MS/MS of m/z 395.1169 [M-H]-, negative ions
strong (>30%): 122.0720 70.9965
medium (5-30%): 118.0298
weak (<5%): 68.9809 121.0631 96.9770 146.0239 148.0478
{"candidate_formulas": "C21H13FN8 (-1.4 ppm), C23H16F4N2 (-2.0 ppm), C20H20N4O3S (-3.6 ppm), C16H26Cl2N2O5 (+5.8 ppm), C16H27ClFN2O2PS (+9.7 ppm); 176 CHNOPSFCl formulas within 10 ppm", "formula": "C20H20N4O3S", "fragments": "122.0720 C6H8N3-, 68.9809 C3HS-", "smiles": "c1(CC(=O)Nc2cc(C3CC3)n(CC)n2)csc(-c2ccc3c(c2)OCO3)n1", "instrument": "Bruker timsTOF Pro 2", "collision_energy": "60 eV", "ccs": "210.0"}
